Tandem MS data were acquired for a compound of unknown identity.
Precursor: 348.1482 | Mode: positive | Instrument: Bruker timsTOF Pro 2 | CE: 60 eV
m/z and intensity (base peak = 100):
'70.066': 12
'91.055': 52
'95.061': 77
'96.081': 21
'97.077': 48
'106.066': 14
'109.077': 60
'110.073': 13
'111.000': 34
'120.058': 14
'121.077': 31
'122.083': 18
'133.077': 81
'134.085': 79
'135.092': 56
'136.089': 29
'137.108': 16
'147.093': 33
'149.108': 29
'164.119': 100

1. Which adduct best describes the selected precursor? [M+H]+
2. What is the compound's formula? C18H22ClN3O2
3. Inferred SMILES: C1CCC(c2cc(C)[nH]n2)CN1C(=O)C(C)Oc1ccccc1Cl
